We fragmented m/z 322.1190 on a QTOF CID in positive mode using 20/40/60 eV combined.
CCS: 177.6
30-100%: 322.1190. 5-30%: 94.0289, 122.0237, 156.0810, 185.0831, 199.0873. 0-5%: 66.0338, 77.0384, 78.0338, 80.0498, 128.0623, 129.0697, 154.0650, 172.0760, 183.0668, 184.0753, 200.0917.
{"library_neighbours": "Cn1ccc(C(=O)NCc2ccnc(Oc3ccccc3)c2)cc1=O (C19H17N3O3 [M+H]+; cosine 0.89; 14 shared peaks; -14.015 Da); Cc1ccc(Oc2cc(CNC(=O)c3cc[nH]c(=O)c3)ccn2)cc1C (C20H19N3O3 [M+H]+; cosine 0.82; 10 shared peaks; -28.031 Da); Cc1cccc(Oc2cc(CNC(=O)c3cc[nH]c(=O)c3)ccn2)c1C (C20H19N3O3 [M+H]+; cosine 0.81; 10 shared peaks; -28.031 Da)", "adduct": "[M+H]+", "neutral_mass": "321.1113", "formula": "C18H15N3O3", "fragments": "156.0810 C11H10N+, 122.0237 C6H4NO2+, 94.0289 C5H4NO+", "smiles": "c1cccc(Oc2cc(CNC(=O)c3cc[nH]c(=O)c3)ccn2)c1"}
